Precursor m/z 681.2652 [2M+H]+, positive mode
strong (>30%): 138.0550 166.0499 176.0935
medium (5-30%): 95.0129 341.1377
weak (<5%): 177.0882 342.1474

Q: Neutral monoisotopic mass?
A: 340.1284
Q: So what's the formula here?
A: C16H16N6O3
Q: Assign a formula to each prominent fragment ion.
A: 176.0935 C8H10N5+; 166.0499 C8H8NO3+; 138.0550 C7H8NO2+
Q: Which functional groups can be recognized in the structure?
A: amide, benzene ring, furan
Q: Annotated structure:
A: c1c(NC(=O)C(C)NC(=O)c2ccco2)cccc1-c1nnnn1C
Q: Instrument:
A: Bruker timsTOF Pro 2
Q: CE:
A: 40 eV
Q: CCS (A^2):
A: 252.0
